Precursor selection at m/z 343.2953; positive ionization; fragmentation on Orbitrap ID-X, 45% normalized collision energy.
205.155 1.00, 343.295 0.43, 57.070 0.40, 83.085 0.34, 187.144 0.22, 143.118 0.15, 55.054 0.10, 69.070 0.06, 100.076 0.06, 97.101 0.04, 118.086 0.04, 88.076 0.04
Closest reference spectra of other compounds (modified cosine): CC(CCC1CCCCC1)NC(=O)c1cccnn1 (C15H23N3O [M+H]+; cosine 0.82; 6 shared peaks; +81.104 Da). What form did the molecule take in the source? [M+H]+. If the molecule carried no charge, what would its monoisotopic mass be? 342.2882. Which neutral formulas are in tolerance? C19H38N2O3 (-0.6 ppm). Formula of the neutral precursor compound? C19H38N2O3. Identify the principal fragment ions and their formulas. 205.155 C9H21N2O3+; 187.144 C9H19N2O2+; 143.118 C7H15N2O+; 83.085 C6H11+; 57.070 C4H9+. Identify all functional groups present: alcohol; tertiary amine; piperazine. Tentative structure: CC(C)(C)C1CCC(OCC(O)CN2CCN(CCO)CC2)CC1.
